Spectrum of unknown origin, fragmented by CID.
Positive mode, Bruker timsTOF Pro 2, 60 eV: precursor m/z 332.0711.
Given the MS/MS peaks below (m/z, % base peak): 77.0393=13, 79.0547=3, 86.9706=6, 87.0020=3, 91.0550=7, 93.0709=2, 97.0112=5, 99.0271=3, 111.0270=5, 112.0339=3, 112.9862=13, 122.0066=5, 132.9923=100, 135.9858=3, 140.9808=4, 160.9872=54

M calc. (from [M+H]+): 332.0711 - 1.0073 = 331.0638 Da
Of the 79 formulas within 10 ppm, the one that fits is C13H15F2N3OS2 (+4.1 ppm, RDBE 7).
Which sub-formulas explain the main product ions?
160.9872 C6H3F2OS+, loss of C7H13N3S
140.9808 C6H2FOS+, loss of C7H14FN3S
132.9923 C5H3F2S+, loss of C8H13N3OS
97.0112 C5H5S+, loss of C8H11F2N3OS
Bond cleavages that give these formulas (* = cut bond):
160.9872 *C(=O)c1ccsc1C(F)F
132.9923 *c1ccsc1C(F)F
These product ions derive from C(F)(F)c1sccc1C(=O)NCc1nnc(C(C)(C)C)s1, molecular formula C13H15F2N3OS2.
